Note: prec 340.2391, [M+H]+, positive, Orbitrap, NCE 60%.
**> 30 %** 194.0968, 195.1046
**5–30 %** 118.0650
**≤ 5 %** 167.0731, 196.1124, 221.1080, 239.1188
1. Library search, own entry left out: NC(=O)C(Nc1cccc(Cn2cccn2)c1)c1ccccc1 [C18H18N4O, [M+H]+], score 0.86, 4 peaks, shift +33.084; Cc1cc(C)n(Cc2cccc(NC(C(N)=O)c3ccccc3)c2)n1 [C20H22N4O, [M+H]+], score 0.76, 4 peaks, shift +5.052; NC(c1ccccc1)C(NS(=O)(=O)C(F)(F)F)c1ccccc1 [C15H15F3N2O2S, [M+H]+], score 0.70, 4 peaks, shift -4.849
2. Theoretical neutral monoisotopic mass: 339.2311
3. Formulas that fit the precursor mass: C21H29N3O (+2.2 ppm), C19H34NO2P (-2.6 ppm), C13H33N5O3S (+4.2 ppm); 9 CHNOPSFCl formulas within 5 ppm
4. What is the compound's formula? C21H29N3O
5. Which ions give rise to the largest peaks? 239.1188 C15H15N2O+; 221.1080 C15H13N2+; 195.1046 C14H13N+; 194.0968 C14H12N+; 118.0650 C8H8N+
6. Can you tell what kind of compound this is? Pyridines and derivatives / Pheniramines
7. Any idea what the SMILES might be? C(C)(C)N(CCC(C(N)=O)(c1ccccc1)c1ccccn1)C(C)C
8. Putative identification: disopyramide
